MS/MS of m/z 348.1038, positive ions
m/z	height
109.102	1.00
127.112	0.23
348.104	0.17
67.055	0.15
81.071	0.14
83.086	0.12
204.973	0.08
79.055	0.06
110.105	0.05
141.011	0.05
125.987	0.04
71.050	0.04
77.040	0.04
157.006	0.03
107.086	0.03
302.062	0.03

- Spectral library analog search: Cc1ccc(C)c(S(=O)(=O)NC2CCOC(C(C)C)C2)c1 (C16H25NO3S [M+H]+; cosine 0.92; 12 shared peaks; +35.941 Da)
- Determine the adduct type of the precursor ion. [M+H]+
- Formulas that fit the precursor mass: C15H22ClNO4S (+2.1 ppm), C12H24F2NO2PS2 (+3.2 ppm), C17H13N7S (+3.5 ppm), C16H15ClFN5O (+4.6 ppm), C19H11F2N5 (-5.0 ppm); 86 CHNOPSFCl formulas within 10 ppm
- Elemental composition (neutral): C15H22ClNO4S
- Assign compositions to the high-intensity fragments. 204.973 C7H6ClO3S+, 141.011 C7H6ClO+, 127.112 C8H15O+, 109.102 C8H13+, 83.086 C6H11+, 81.071 C6H9+, 79.055 C6H7+, 67.055 C5H7+
- Characteristic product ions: 77.040 = phenyl
- Which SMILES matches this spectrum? COc1ccc(S(=O)(=O)NC2CCOC(C(C)C)C2)cc1Cl
- Assigned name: 3-chloro-4-methoxy-N-[2-(propan-2-yl)oxan-4-yl]benzene-1-sulfonamide
- Instrument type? Bruker timsTOF Pro 2
- Which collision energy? stepped 20/40/60 eV
- CCS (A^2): 172.7
